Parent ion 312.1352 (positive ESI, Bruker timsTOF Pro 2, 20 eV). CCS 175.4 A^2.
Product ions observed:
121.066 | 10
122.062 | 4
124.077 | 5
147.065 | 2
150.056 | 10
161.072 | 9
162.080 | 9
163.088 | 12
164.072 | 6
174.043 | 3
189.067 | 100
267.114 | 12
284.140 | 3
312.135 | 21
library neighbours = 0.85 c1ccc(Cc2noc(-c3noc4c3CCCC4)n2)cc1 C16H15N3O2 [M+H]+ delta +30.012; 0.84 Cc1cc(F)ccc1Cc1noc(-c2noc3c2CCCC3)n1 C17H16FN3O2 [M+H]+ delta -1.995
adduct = [M+H]+
formula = C17H17N3O3
smiles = COc1cccc(Cc2noc(-c3noc4c3CCCC4)n2)c1
name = 3-{3-[(3-methoxyphenyl)methyl]-1,2,4-oxadiazol-5-yl}-4,5,6,7-tetrahydro-1,2-benzoxazole
